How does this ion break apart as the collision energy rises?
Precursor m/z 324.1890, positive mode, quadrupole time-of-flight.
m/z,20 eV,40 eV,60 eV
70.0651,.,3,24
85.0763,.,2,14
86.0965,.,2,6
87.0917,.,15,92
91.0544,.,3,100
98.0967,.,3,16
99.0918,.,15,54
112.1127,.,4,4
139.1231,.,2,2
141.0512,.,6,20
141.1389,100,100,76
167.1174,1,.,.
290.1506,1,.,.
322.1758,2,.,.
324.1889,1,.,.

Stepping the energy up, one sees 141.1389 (C8H17N2+) lose its lead to 91.0544 (C7H7+).
ADDUCT: [M+H]+
FRAGMENTS: 141.1389 C8H17N2+, 141.0512 C8H7F2+, 99.0918 C5H11N2+, 98.0967 C6H12N+, 91.0544 C7H7+, 87.0917 C4H11N2+, 85.0763 C4H9N2+, 70.0651 C4H8N+
FORMULA: C17H23F2N3O
SMILES: O=C(NC(c1ccccc1)C(F)F)N1CCN(C2CCC2)CC1
